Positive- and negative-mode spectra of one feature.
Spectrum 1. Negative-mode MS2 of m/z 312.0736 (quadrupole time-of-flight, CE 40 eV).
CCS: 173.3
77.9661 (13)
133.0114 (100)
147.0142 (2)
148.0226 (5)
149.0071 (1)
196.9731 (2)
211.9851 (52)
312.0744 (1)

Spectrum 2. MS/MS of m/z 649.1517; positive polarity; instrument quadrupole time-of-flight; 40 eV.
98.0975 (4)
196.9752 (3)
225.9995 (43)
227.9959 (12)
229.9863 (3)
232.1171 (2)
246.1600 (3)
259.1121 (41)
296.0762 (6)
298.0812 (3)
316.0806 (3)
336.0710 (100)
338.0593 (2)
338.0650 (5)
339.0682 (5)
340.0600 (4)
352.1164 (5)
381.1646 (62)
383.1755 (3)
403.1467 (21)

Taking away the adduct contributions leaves 313.0809 from 312.0736 as [M-H]-, 313.0812 from 649.1517 as [2M+Na]+.
- Formula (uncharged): C14H19NO3S2
- Which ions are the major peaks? from the [2M+Na]+ precursor, 336.0710 C14H19NNaO3S2+; 296.0762 C14H18NO2S2+; 225.9995 C9H8NO2S2+; 98.0975 C6H12N+
- What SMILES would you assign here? CC(C)C(C)(O)CNS(=O)(=O)c1cc2ccccc2s1
